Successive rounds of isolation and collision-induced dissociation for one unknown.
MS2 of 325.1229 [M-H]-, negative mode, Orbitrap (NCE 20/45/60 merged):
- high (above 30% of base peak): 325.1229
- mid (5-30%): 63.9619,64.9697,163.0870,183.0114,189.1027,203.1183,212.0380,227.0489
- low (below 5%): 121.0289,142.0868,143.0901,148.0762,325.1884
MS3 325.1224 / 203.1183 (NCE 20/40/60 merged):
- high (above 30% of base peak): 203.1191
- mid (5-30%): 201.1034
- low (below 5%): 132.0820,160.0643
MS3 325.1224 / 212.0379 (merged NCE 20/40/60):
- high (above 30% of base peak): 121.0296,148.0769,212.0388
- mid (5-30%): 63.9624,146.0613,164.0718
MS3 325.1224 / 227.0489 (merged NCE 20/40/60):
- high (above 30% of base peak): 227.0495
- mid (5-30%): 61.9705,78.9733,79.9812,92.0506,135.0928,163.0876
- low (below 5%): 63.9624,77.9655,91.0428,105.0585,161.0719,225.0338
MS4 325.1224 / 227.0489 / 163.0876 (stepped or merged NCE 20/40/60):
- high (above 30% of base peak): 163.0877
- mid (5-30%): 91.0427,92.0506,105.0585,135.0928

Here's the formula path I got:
C15H21N2O4S-, minus C6H11NO gives C9H10NO3S-
C15H21N2O4S-, minus C6H10O gives C9H11N2O3S-
1. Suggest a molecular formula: C15H22N2O4S
2. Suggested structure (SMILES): CN(C)C(=O)c1cccc(S(=O)(=O)NC2CCCOCC2)c1
